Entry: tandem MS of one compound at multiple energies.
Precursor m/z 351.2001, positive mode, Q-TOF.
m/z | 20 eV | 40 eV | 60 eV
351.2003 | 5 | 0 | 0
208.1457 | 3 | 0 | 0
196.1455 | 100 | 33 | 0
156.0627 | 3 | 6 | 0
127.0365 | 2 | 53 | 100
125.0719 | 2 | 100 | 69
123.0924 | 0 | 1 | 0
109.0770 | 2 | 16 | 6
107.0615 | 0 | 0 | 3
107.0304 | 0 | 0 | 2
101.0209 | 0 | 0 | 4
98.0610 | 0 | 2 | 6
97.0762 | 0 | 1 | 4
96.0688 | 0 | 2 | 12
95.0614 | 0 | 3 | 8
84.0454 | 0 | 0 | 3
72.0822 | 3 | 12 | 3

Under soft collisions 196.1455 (C10H18N3O+) leads; under hard collisions 127.0365 (C7H5F2+) leads.
1. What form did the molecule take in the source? [M+H]+
2. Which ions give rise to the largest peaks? 196.1455 C10H18N3O+; 127.0365 C7H5F2+; 125.0719 C6H9N2O+; 96.0688 C5H8N2+; 72.0822 C4H10N+
3. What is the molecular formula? C18H24F2N4O
4. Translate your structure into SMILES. CCN1CCOC(CNCc2ccc(F)c(F)c2)C1c1cnn(C)c1
